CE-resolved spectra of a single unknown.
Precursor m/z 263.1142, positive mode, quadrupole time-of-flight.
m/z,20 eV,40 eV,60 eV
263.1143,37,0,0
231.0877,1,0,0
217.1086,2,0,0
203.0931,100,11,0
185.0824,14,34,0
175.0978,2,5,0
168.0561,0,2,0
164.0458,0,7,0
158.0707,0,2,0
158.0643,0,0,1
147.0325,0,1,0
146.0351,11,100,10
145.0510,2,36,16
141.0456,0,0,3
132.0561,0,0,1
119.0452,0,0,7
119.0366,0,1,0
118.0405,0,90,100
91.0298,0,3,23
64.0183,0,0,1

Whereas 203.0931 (C10H11N4O+) is the most intense fragment under gentle conditions, 118.0405 (C6H4N3+) prevails under harsh ones.
What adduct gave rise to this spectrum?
[M+H]+
Assign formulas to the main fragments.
203.0931 C10H11N4O+, 185.0824 C10H9N4+, 146.0351 C7H4N3O+, 145.0510 C7H5N4+, 118.0405 C6H4N3+
Composition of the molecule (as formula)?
C12H14N4O3
Canonical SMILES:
CCC(NC(=O)c1ccnc2[nH]cnc12)C(=O)OC
